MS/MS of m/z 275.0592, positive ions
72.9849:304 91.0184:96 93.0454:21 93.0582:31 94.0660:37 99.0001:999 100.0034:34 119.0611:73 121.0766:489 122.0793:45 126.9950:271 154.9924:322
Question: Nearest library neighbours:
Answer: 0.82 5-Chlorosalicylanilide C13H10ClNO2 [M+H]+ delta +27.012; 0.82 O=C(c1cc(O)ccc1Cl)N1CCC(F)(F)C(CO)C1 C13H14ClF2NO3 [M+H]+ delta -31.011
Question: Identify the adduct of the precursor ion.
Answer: [M+H]+
Question: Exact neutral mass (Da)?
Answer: 274.0509
Question: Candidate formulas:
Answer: C10H12FN2O4P (+0.2 ppm), C8H15FO7S (-1.2 ppm), C12H7F5N2 (-3.7 ppm), C14H11ClN2O2 (+3.7 ppm), C9H11ClF4N2O (+8.5 ppm); 44 CHNOPSFCl formulas within 10 ppm
Question: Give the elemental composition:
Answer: C14H11ClN2O2
Question: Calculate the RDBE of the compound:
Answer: 10
Question: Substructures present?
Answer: amide; phenol; benzene ring; pyridine; aryl chloride
Question: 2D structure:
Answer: O=C(c1ccc(O)c(Cl)c1)N1CCc2cnccc21
Question: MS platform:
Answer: Bruker timsTOF Pro 2
Question: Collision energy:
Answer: 60 eV
Question: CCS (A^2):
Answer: 163.8
